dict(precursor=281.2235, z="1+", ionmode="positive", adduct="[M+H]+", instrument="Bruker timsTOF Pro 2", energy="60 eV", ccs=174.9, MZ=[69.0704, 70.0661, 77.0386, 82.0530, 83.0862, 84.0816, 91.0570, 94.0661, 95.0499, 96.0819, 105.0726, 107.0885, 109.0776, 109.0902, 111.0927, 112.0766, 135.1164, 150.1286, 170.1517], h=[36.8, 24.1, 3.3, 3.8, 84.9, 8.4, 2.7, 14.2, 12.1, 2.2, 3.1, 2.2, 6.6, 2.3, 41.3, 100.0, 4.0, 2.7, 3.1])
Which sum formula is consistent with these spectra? C16H28N2O2. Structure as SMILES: CC1CC(C(=O)NCC2(CC(N)=O)CC2)CC(C)(C)C1.
